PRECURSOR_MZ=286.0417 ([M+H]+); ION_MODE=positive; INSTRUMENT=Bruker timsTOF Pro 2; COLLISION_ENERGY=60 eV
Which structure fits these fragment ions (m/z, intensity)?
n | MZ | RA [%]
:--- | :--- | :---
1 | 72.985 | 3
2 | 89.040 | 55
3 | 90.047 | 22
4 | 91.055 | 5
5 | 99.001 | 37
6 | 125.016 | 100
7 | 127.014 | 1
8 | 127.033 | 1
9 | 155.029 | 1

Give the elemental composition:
C11H12ClN3O2S
Contained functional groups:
methoxy, benzene ring, aryl chloride
Elucidated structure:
COc1ccc(Cl)cc1Cn1cnnc1S(C)=O
